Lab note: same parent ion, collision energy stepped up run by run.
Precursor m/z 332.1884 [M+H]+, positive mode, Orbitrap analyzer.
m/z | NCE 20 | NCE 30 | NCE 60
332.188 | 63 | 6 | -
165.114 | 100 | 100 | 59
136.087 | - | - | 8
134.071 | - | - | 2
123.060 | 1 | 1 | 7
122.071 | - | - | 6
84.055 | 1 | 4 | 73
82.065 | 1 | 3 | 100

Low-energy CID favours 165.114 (C8H13N4+), whereas high-energy CID favours 82.065 (C5H8N+).
{"fragments": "165.114 C8H13N4+; 84.055 C3H6N3+; 82.065 C5H8N+", "formula": "C17H22FN5O", "smiles": "Cc1nc(C2CCN(CC(=O)NCc3ccc(C)c(F)c3)C2)n[nH]1"}
